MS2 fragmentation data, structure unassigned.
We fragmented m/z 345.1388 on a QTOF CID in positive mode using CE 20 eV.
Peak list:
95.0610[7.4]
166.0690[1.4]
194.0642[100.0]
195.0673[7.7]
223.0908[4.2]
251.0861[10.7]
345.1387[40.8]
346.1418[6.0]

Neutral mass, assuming [M+H]+: 345.1388 - 1.0073 = 344.1315 Da.
Formula: C17H20N4O2S, +2.4 ppm, RDBE 10 (one of 72 candidates at 10 ppm).
Key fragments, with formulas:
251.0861 C12H15N2O2S+, loss of C5H6N2
223.0908 C11H15N2OS+, loss of C6H6N2O
194.0642 C10H12NOS+, loss of C7H9N3O
95.0610 C5H7N2+, loss of C12H14N2O2S
Assigned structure Cc1nc(C2CCCC2)sc1C(=O)NCC(=O)Nc1cccnc1; molecular formula C17H20N4O2S.
